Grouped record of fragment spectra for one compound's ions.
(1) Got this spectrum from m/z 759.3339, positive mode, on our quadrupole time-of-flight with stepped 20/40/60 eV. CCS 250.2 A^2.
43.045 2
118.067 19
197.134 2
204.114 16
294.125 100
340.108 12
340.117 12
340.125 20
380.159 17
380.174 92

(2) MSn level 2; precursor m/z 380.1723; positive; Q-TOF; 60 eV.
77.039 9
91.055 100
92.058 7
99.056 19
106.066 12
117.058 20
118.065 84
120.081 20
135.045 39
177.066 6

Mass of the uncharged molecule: 379.1633 from 759.3339 as [2M+H]+; 379.1650 from 380.1723 as [M+H]+.
Q: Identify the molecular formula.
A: C20H21N5O3
Q: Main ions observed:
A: from the [2M+H]+ precursor, 294.125 C17H16N3O2+, 204.114 C11H14N3O+
Q: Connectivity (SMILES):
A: COc1ccccc1-c1nnc(CNc2ccccc2CN2CCNC2=O)o1
